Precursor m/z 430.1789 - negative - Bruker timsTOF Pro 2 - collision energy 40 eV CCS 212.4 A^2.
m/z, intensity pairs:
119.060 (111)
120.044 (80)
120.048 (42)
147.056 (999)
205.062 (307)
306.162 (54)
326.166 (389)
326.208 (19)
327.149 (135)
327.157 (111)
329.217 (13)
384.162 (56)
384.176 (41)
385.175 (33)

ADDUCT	[M+HCOO]-
NEUTRAL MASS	385.1802
FRAGMENTS	384.176 C21H23FN3O3-; 205.062 C10H9N2O3-; 147.056 C8H7N2O-; 120.044 C7H6NO-; 119.060 C7H7N2-
FORMULA	C21H24FN3O3
GROUPS	amide; urea; benzene ring; pyrrolidine; aryl fluoride
SMILES	NC(=O)COc1cccc(CNC(=O)N2CCC(Cc3ccc(F)cc3)C2)c1
